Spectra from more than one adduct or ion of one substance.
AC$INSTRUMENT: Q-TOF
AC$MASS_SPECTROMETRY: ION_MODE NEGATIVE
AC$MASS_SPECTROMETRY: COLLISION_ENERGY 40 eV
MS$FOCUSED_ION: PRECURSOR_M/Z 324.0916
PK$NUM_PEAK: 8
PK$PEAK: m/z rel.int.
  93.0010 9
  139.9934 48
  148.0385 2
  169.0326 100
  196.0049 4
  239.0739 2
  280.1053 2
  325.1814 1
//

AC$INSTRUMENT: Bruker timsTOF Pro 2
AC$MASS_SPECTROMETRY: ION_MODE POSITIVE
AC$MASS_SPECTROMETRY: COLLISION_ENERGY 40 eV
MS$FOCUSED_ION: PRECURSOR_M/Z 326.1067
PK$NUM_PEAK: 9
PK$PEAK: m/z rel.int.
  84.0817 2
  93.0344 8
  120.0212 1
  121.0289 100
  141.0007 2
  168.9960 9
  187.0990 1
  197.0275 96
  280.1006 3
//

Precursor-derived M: 325.0989 from 324.0916 as [M-H]-; 325.0994 from 326.1067 as [M+H]+.
1. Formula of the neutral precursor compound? C15H19NO5S
2. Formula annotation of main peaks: from the [M+H]+ precursor, 197.0275 C9H9O3S+, 168.9960 C7H5O3S+, 121.0289 C7H5O2+, 93.0344 C6H5O+
3. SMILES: CCS(=O)(=O)c1ccc(C(=O)N2CCCC(C(=O)O)C2)cc1
4. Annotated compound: 1-[4-(ethanesulfonyl)benzoyl]piperidine-3-carboxylic acid
